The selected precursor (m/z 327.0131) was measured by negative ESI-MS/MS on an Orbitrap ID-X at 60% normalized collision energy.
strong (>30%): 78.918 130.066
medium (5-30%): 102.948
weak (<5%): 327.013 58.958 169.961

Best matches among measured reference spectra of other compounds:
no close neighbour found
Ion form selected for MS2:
[M-H]-
neutral_monoisotopic_mass:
328.0211
Which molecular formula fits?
C16H13BrN2O
Which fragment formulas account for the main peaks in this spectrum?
130.066 C9H8N-; 78.918 Br-
In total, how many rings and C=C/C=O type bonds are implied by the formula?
11
Name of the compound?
2-(4-bromophenyl)-4-(4-methylphenyl)-2,4-dihydro-3H-pyrazol-3-one
In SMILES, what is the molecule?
Cc1ccc(C2C=NN(c3ccc(Br)cc3)C2=O)cc1
